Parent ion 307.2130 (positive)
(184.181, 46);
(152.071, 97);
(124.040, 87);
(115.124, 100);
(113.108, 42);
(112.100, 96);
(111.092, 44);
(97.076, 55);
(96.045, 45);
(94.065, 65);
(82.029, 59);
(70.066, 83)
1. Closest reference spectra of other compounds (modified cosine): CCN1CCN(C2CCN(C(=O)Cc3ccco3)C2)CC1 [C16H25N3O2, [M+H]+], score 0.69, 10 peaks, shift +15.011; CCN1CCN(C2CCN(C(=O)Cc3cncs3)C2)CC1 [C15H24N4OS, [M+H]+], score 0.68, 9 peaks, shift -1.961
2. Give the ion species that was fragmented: [M+H]+
3. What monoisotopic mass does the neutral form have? 306.2056
4. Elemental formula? C16H26N4O2
5. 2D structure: CCN1CCN(C2CCN(C(=O)Cc3cc(C)no3)C2)CC1
6. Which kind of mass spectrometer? Bruker timsTOF Pro 2
7. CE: 40 eV
8. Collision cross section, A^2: 166.7
